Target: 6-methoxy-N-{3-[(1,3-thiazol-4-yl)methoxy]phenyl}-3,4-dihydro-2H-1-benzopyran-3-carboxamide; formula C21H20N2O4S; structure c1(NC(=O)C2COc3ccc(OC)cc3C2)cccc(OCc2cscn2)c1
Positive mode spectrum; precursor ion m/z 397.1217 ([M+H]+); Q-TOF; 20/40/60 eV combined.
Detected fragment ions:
m/z;Relative [%]
397.1229;100
98.0069;45
207.0598;36
163.0762;25
260.0751;24
288.0696;17
379.1121;16
135.0814;12
161.0611;7
105.0709;6
162.0666;6
70.9961;4
103.0552;4
280.0979;3
122.0611;3
234.0591;3
CCS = 190.7
